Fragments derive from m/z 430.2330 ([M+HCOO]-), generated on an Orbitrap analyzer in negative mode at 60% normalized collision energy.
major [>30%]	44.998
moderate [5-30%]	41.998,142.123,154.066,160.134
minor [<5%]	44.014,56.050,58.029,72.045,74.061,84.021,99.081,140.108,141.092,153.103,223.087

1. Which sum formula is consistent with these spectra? C22H31N3O3
2. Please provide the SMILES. c1cc(-c2ccc(C(C)NC(=O)NC(CO)CC(O)C(C)(C)C)cc2)ccn1
